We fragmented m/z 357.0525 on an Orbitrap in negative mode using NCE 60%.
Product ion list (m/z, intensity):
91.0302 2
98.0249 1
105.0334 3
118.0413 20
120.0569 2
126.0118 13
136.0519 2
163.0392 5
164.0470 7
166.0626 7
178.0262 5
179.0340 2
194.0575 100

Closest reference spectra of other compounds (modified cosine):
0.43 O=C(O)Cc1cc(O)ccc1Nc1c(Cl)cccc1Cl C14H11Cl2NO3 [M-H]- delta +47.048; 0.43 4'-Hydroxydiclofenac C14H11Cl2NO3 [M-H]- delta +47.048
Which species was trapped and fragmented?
[M+Cl]-
Formula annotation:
C14H15ClN4O3
Write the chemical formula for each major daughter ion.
194.0575 C8H8N3O3-, 178.0262 C7H4N3O3-, 166.0626 C7H8N3O2-, 164.0470 C7H6N3O2-, 126.0118 C6H5ClN-, 118.0413 C6H4N3-, 105.0334 C5H3N3-
The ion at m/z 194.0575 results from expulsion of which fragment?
C6H7Cl2N
What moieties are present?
amide, methoxy, benzene ring, pyrimidine, aryl chloride
Proposed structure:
COCc1cc(=O)n(CC(=O)Nc2ccc(Cl)cc2)c(N)n1
What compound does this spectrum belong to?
2-[2-AMINO-4-(METHOXYMETHYL)-6-OXO-1,6-DIHYDROPYRIMIDIN-1-YL]-N-(4-CHLOROPHENYL)ACETAMIDE
